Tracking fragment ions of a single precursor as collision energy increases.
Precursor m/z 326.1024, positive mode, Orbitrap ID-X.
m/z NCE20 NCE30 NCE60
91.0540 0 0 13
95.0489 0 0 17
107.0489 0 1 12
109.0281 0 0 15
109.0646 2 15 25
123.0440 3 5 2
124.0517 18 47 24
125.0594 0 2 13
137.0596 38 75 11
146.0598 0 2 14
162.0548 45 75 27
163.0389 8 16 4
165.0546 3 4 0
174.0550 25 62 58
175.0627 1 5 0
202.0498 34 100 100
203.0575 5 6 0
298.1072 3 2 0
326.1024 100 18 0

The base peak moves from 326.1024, C18H16NO5+, at the lowest energy to 202.0498, C11H8NO3+, at the highest.
- What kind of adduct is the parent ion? [M+H]+
- State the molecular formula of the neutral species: C18H15NO5
- 2D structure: COc1ccc(OCC(=O)Nc2cc(=O)oc3ccccc23)cc1
